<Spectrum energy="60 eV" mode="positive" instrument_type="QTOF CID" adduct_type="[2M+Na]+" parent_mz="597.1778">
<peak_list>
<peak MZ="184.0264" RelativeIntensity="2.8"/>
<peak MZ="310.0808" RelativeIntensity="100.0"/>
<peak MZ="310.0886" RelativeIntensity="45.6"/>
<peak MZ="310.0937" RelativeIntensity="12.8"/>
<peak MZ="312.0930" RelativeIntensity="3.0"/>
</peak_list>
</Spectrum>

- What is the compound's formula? C11H17N3O4S
- Write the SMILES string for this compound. Cc1cc(C(=O)NC2CCCN(S(C)(=O)=O)C2)on1
- Name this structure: N-(1-methanesulfonylpiperidin-3-yl)-3-methyl-1,2-oxazole-5-carboxamide
